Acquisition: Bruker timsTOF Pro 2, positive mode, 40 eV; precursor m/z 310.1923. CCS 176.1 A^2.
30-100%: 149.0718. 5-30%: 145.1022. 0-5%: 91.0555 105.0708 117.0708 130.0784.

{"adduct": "[M+H]+", "neutral_mass": "309.1841", "precursor_ion": "C19H24N3O+", "fragments": "149.0718 C8H9N2O+, 145.1022 C11H13+, 130.0784 C10H10+, 105.0708 C8H9+", "formula": "C19H23N3O", "groups": "amide; benzene ring; pyrrolidine; pyrazole", "smiles": "Cc1ccccc1C1CCCN1C(=O)c1[nH]nc2c1CCCC2"}
